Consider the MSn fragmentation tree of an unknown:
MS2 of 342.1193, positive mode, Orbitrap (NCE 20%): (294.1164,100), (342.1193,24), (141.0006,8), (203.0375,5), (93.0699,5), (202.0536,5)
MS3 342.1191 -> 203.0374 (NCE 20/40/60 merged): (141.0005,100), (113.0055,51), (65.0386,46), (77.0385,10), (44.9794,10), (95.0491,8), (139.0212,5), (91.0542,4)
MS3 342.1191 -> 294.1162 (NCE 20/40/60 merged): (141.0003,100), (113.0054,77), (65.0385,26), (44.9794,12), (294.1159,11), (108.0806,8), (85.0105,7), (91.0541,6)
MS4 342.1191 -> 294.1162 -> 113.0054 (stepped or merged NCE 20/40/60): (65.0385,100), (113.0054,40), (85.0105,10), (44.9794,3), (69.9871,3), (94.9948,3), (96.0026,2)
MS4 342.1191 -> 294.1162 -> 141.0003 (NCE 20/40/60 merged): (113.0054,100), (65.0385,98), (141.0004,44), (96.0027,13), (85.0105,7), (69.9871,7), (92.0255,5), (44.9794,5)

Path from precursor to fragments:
C16H24NO3S2+ -(CH4S)-> C15H20NO3S+ -(C10H15NO2)-> C5H5OS+
C16H24NO3S2+ -(CH4S)-> C15H20NO3S+ -(C9H15NO)-> C6H5O2S+
1. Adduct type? [M+H]+
2. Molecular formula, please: C16H23NO3S2
3. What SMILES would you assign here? CCOc1ccccc1S(=O)(=O)N1C2CCC1CC(SC)C2
